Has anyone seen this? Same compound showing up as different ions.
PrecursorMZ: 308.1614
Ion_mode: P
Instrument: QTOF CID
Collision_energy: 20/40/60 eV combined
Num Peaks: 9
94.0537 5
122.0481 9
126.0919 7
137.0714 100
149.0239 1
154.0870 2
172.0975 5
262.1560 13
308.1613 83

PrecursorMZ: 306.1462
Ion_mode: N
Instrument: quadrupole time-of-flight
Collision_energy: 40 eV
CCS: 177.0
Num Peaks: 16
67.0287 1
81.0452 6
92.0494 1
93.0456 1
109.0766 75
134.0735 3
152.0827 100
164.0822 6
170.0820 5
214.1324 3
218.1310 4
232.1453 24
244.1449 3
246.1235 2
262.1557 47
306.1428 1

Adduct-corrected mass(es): 307.1541 from 308.1614 as [M+H]+, 307.1535 from 306.1462 as [M-H]-.
FORMULA: C15H21N3O4
FRAGMENTS: from the [M+H]+ precursor, 262.1560 C14H20N3O2+; 172.0975 C8H14NO3+; 137.0714 C7H9N2O+; 126.0919 C7H12NO+; 122.0481 C6H6N2O+
SMILES: C1OCCC2(C(=O)O)CN(C(=O)c3cc(C(C)C)[nH]n3)CC12
